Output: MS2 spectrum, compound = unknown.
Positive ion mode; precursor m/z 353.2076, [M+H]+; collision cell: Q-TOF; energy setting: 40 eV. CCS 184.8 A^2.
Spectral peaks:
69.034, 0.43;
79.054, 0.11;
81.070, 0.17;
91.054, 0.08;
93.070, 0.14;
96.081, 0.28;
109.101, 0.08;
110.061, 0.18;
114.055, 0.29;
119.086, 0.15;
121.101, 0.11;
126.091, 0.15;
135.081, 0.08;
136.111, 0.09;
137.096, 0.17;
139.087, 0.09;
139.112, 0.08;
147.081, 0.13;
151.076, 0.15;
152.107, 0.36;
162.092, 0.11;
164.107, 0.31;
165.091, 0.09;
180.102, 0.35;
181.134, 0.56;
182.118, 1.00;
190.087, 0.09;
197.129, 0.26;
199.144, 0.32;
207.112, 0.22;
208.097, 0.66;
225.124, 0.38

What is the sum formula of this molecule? C18H28N2O5. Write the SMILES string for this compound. NC(=O)C1CCOC1C1CCN(C(=O)C(C(=O)O)C2CCCC2)CC1. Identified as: 3-{4-[(2R,3S)-3-carbamoyloxolan-2-yl]piperidin-1-yl}-2-cyclopentyl-3-oxopropanoic acid.
